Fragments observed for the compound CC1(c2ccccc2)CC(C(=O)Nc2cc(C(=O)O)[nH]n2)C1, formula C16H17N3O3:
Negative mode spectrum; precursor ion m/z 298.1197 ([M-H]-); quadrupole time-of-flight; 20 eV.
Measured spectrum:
65.0162/7; 82.0414/3; 188.1087/36; 212.1081/6; 213.1036/100; 254.1303/58; 298.1208/63
